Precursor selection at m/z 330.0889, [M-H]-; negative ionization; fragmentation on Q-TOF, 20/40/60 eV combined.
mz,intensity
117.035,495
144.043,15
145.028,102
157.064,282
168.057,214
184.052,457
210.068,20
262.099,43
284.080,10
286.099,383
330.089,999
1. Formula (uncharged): C19H13N3O3
2. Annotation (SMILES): O=C(Nc1ccc(-c2ncc[nH]2)cc1)c1cc2ccccc2oc1=O
